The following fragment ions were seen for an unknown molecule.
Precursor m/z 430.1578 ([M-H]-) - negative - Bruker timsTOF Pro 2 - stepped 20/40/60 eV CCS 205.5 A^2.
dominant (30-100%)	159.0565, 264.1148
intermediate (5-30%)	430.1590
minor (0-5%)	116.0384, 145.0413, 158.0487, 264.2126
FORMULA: C25H22FN3O3
NAME: N-benzyl-2-(3-fluoro-4-methoxyphenyl)-N-[(4-oxo-3,4-dihydroquinazolin-2-yl)methyl]acetamide
SMILES: COc1ccc(CC(=O)N(Cc2ccccc2)Cc2nc3ccccc3c(=O)[nH]2)cc1F
